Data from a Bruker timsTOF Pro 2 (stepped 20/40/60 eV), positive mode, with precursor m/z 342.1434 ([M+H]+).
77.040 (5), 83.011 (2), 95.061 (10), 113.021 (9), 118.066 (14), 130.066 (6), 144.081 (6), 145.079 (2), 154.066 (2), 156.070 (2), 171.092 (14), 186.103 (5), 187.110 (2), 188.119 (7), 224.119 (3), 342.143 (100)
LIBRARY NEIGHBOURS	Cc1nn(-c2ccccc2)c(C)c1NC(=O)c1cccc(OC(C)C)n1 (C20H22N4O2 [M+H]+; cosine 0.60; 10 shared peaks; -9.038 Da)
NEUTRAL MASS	341.1351
CANDIDATE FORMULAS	C16H18F3N3O2 (+3.0 ppm), C18H25ClFNS (-5.6 ppm), C13H25ClFN3O2S (+6.2 ppm), C11H16F5N7 (-7.7 ppm), C21H18F3N (-8.8 ppm); 55 CHNOPSFCl formulas within 10 ppm
FORMULA	C16H18F3N3O2
FRAGMENTS	188.119 C11H14N3+, 113.021 C3H4F3O+, 95.061 C5H7N2+, 77.040 C3H6FO+
SMILES	c1cccc(-n2nc(C)c(NC(=O)CCOCC(F)(F)F)c2C)c1
